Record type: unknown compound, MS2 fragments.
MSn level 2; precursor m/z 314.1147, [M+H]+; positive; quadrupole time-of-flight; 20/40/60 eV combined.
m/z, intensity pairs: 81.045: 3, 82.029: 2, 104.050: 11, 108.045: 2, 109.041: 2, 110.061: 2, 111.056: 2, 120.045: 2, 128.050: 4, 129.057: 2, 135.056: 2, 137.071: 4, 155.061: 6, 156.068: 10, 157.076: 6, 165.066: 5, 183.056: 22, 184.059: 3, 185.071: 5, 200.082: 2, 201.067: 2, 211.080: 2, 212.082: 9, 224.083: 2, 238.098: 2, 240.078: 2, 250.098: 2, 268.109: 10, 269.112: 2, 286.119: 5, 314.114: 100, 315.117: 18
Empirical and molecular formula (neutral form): C16H15N3O4. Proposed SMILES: O=C(NC1CCOC1C(=O)O)c1cnc(-c2ccccc2)nc1.
